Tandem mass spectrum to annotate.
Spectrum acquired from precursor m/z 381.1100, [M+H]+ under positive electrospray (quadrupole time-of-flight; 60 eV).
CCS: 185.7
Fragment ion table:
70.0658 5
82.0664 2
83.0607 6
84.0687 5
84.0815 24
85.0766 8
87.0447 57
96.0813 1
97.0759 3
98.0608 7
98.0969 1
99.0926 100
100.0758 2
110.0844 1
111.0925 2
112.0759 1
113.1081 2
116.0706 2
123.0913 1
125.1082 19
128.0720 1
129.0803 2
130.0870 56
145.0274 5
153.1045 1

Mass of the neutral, [M+H]+ basis: 381.1100 - 1.0073 = 380.1027 Da
162 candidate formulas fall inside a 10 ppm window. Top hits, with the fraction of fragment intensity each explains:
C10H14F6N6O3 -1.1 ppm, 96%
C21H12N6O2 +1.4 ppm, 96%
C18H13FN6O3 -1.6 ppm, 96%
C15H19F3N2O4S +2.5 ppm, 96%
Fragment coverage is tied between C15H19F3N2O4S and C21H12N6O2; the assignment is C15H19F3N2O4S (+2.5 ppm, RDBE 6).
Diagnostic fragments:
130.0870 C6H12NO2+, loss of C9H8F3NO2S
125.1082 C7H13N2+, loss of C8H7F3O4S
99.0926 C5H11N2+, loss of C10H9F3O4S
87.0447 C4H7O2+, loss of C11H13F3N2O2S
84.0815 C5H10N+, loss of C10H10F3NO4S
We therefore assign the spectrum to O=S(=O)(c1cccc(C(F)(F)F)c1)N1CCN(CCCC(=O)O)CC1, a compound of formula C15H19F3N2O4S.
